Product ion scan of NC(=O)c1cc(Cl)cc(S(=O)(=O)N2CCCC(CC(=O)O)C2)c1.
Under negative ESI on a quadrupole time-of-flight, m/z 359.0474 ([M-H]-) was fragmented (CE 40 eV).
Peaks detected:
272.0534:1.000 [C12H15ClNO2S-]|174.9625:0.698 [C6H4ClO2S-]|316.0422:0.177 [C13H15ClNO4S-]|217.9681:0.155 [C7H5ClNO3S-]|359.0476:0.146 [C14H16ClN2O5S-]|154.0060:0.129 [C7H5ClNO-]|189.9734:0.110 [C6H5ClNO2S-]|208.0899:0.091|162.0595:0.079 [C6H12NO2S-]|111.0007:0.078 [C6H4Cl-]|142.0867:0.071 [C7H12NO2-]|315.0568:0.033 [C13H16ClN2O3S-]
Ion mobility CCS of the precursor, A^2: 174.8
